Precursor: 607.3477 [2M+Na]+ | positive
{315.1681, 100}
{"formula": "C16H24N2O3", "fragments": "315.1681 C16H24N2NaO3+", "instrument": "Bruker timsTOF Pro 2", "collision_energy": "stepped 20/40/60 eV", "ccs": "249.1"}
